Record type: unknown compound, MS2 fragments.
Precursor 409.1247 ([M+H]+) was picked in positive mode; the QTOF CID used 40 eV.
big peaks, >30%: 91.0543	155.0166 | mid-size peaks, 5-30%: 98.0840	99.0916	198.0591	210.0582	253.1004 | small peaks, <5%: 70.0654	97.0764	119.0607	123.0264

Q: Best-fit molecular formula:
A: C19H24N2O4S2
Q: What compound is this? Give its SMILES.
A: Cc1ccc(S(=O)(=O)N2CCCN(S(=O)(=O)c3ccc(C)cc3)CC2)cc1
Q: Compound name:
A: 1,4-bis(4-methylbenzenesulfonyl)-1,4-diazepane
